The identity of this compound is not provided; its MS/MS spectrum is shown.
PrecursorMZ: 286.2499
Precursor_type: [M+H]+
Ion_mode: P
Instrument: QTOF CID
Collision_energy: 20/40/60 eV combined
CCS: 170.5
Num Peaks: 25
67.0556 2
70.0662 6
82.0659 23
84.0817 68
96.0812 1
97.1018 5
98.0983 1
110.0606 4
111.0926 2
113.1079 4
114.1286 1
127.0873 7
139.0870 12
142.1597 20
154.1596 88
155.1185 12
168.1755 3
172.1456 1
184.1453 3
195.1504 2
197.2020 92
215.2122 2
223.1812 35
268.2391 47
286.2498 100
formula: C15H31N3O2
groups: alcohol, secondary amine, urea, piperidine
name: N-ethyl-4-[(2-hydroxy-2,3-dimethylpentyl)amino]piperidine-1-carboxamide
smiles: C1CN(C(=O)NCC)CCC1NCC(C)(O)C(C)CC
